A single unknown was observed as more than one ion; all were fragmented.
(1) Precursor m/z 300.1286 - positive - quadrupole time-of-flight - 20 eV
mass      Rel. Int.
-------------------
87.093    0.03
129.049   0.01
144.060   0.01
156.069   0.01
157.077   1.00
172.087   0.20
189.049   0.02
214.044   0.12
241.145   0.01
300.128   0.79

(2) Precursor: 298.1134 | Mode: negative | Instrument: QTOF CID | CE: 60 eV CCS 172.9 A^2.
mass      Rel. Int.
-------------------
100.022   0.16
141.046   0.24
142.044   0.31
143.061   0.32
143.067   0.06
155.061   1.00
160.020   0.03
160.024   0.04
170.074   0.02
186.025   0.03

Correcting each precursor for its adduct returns 299.1213 from 300.1286 as [M+H]+; 299.1207 from 298.1134 as [M-H]-.
Q: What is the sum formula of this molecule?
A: C15H17N5S
Q: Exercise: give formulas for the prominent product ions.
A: from the [M+H]+ precursor, 214.044 C11H8N3S+, 172.087 C10H10N3+, 157.077 C10H9N2+
Q: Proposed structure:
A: CC(C)c1nsc(NCc2ccccc2-c2ncc[nH]2)n1
Q: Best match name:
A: N-{[2-(1H-imidazol-2-yl)phenyl]methyl}-3-(propan-2-yl)-1,2,4-thiadiazol-5-amine
